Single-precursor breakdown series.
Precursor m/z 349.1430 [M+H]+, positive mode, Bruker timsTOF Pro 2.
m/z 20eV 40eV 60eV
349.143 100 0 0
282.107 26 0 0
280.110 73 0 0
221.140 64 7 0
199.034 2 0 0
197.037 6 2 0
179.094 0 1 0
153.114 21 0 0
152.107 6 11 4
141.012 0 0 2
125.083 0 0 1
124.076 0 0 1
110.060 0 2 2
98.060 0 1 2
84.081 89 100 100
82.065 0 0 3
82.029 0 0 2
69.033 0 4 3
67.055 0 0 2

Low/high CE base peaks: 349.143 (C17H22ClN4O2+) / 84.081 (C5H10N+).
Question: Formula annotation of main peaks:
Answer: 280.110 C15H19ClNO2+, 221.140 C11H17N4O+, 153.114 C7H13N4+, 152.107 C9H14NO+, 84.081 C5H10N+
Question: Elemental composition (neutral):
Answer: C17H21ClN4O2
Question: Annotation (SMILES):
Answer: O=C(CCCOc1ccccc1Cl)N1CCCC(n2cncn2)C1
